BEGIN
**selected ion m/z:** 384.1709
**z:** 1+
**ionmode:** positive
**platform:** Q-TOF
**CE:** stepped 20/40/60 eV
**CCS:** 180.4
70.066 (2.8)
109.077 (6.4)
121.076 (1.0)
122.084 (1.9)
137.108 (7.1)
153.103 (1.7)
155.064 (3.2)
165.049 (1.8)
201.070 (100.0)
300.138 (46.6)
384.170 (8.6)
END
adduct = [M+H]+
precursor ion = C16H26N5O4S+
formula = C16H25N5O4S
rdbe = 7
groups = methoxy; sulfonamide; pyrrolidine; pyrazole
smiles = c1(CC)nn(C)c(CC)c1S(=O)(=O)N1CC(OC)CC1c1nc(C)no1
